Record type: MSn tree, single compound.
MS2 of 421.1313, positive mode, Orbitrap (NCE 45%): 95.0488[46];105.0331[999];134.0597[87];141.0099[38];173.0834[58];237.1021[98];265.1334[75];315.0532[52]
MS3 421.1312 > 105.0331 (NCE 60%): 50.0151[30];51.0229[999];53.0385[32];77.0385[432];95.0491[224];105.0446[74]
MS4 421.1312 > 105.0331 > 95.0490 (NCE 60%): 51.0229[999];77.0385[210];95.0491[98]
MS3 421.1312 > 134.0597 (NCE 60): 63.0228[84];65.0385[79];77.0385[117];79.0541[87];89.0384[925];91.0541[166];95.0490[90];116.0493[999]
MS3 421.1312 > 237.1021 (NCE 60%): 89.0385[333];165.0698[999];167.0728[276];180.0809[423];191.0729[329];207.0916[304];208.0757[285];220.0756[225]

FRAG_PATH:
C24H22ClN2O3+ -(C17H17ClN2O2)-> C7H5O+
C24H22ClN2O3+ -(C16H14ClNO2)-> C8H8NO+
C24H22ClN2O3+ -(C9H9ClO2)-> C15H13N2O+
What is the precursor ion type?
[M+H]+
What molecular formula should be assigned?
C24H21ClN2O3
Inferred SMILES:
O=C(COc1ccc(Cl)cc1)Nc1ccc2c(c1)N(C(=O)c1ccccc1)CCC2
